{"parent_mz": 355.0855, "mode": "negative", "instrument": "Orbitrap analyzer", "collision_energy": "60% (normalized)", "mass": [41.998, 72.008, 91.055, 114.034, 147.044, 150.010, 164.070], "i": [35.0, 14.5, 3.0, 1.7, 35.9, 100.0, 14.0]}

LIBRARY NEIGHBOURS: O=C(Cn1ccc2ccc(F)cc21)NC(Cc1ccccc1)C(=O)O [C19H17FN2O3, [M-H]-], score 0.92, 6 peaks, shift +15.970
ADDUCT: [M-H]-
NEUTRAL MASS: 356.0928
FORMULA: C19H17ClN2O3
CLASS: Carboxylic acids and derivatives / Amino acids, peptides, and analogues
SMILES: O=C(Cn1ccc2ccc(Cl)cc21)NC(Cc1ccccc1)C(=O)O
